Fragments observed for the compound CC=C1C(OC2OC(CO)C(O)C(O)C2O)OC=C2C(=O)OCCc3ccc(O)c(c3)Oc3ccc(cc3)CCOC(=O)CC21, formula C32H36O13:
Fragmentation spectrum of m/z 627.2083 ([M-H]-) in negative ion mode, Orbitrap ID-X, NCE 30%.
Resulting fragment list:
395.1118 100 C22H19O7-
369.1299 13
343.1166 15
59.0134 14 C2H3O2-
